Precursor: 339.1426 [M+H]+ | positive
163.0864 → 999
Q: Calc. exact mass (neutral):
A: 338.1354
Q: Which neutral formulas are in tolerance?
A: C16H17F3N4O (-0.4 ppm), C11H23FN6OS2 (-1.6 ppm), C18H21ClF2N2 (-2.4 ppm); 29 CHNOPSFCl formulas within 5 ppm
Q: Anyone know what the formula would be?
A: C16H17F3N4O
Q: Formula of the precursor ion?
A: C16H18F3N4O+
Q: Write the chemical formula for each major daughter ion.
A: 163.0864 C9H11N2O+
Q: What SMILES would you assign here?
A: Cc1cccc(N(C)C(=O)Cn2nc(C(F)(F)F)c3c2CCC3)n1
Q: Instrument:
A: Orbitrap ID-X
Q: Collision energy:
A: NCE 20
